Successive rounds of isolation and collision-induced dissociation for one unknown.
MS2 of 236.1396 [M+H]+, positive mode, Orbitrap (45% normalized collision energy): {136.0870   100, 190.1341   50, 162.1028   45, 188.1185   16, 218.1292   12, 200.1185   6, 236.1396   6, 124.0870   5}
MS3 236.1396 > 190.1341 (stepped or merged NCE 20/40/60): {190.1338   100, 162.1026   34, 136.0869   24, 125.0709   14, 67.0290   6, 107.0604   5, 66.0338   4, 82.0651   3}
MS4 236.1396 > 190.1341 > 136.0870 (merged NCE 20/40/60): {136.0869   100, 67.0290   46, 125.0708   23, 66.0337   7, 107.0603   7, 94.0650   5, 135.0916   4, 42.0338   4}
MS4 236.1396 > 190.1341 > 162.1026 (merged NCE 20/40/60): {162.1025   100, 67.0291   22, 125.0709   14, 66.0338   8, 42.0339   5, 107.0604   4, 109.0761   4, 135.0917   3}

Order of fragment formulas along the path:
C12H18N3O2+ -(CH2O2)-> C11H16N3+ -(C4H6)-> C7H10N3+
C12H18N3O2+ -(CH2O2)-> C11H16N3+ -(C2H4)-> C9H12N3+
Formula: C12H17N3O2
Smiles: Cc1cc(C)nc(N2CCC(C(=O)O)CC2)n1
